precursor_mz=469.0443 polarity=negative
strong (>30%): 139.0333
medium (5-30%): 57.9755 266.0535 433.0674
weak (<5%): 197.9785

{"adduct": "[M+Cl]-", "candidate_formulas": "C18H19ClN6OS2 (-0.3 ppm), C22H13F2N4O2P (+1.1 ppm), C14H18N4O10S (+1.2 ppm), C21H9F3N6O2 (+2.3 ppm); 167 CHNOPSFCl formulas within 5 ppm", "formula": "C18H19ClN6OS2", "fragments": "433.0674 C18H18ClN6OS2-; 266.0535 C10H12N5S2-; 139.0333 C6H7N2S-; 57.9755 CNS-", "smiles": "Cc1cc(C)nc(SCc2nnc(SCC(=O)Nc3cccc(Cl)c3)n2C)n1", "instrument": "Orbitrap ID-X, MSn scans merged into one pseudo-MS2", "collision_energy": "merged NCE 15/20/40/60"}
